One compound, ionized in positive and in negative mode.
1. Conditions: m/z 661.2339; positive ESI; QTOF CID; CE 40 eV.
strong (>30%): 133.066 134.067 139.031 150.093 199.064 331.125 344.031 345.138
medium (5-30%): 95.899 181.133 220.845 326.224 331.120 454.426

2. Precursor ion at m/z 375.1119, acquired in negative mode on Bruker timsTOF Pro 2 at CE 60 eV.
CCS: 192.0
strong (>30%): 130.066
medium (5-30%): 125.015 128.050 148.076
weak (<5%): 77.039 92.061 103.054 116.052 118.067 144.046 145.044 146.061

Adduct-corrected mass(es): 330.1133 from 661.2339 as [2M+H]+, 330.1137 from 375.1119 as [M+HCOO]-.
1. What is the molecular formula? C18H19ClN2O2
2. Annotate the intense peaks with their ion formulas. from the [M+HCOO]- precursor, 148.076 C9H10NO-, 130.066 C9H8N-, 128.050 C9H6N-, 125.015 C7H6Cl-, 118.067 C8H8N-
3. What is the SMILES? Cc1cc(CNC(=O)NC2c3ccccc3CC2O)ccc1Cl
